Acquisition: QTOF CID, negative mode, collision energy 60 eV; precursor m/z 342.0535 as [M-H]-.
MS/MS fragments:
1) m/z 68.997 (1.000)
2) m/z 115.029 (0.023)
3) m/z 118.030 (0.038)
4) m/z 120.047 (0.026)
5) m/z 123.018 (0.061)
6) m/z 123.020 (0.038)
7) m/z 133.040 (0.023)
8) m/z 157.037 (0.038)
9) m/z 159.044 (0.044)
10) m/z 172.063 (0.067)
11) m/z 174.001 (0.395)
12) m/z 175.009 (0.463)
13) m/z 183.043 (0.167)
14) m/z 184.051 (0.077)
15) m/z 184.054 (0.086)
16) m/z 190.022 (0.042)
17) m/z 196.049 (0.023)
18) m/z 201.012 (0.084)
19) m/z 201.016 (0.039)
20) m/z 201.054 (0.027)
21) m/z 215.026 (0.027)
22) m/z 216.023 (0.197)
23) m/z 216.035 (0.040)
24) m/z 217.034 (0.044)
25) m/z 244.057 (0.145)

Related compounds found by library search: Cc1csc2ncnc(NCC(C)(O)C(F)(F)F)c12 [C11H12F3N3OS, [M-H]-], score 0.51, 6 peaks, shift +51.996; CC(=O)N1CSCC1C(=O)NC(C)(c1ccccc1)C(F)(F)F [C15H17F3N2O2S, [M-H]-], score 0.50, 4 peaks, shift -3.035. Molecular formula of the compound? C14H12F3N3O2S. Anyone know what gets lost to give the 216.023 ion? C4H5F3O. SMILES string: Cc1sc(NCC(F)(F)F)nc1-c1ccc2c(c1)NC(=O)CO2.
